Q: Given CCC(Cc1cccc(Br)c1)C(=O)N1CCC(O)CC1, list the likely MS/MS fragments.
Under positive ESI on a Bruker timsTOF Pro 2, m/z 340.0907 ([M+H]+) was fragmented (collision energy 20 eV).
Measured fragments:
```text
84.0811:25
102.0919:100
168.9652:19
211.0125:18
239.0076:3
322.0804:4
340.0914:69
```
Collision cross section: 167.3
